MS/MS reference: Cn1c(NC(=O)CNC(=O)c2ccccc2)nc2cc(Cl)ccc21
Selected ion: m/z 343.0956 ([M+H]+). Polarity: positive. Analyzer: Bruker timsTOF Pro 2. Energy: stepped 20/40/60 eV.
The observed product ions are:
HIGH [above 30% of base peak]: [182.049 [C8H9ClN3+]]
MID [5-30%]: [105.035 [C7H5O+], 343.097 [C17H16ClN4O2+], 167.026, 77.040 [C6H5+], 194.048 [C9H9ClN3+], 147.080]
LOW [below 5%]: [146.072, 162.056 [C9H8NO2+]]
